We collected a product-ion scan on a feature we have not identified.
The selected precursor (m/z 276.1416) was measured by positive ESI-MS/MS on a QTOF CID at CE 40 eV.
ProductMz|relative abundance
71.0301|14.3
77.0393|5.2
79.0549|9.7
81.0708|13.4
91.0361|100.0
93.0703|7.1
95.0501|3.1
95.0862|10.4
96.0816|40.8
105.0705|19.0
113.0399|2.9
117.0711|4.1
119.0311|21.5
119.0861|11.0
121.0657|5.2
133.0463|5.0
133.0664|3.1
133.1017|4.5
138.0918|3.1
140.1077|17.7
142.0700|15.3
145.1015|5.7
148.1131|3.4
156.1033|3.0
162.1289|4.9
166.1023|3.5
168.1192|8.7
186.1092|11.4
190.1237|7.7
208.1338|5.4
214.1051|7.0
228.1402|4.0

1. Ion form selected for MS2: [M+H]+
2. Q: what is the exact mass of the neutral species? 275.1333
3. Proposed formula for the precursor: C13H20F2NO3+
4. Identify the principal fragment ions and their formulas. 186.1092 C10H14F2N+; 140.1077 C8H14NO+; 119.0311 C5H5F2O+; 96.0816 C6H10N+; 95.0862 C7H11+; 91.0361 C4H5F2+; 81.0708 C6H9+; 71.0301 C4H4F+
5. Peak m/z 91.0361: C4H5F2+
6. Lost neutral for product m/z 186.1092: C3H6O3
7. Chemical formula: C13H19F2NO3
8. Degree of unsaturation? 4
9. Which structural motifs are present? carboxylic acid, amide, piperidine
10. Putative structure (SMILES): CC1(C(=O)N2CCCC(CCC(=O)O)C2)CC1(F)F
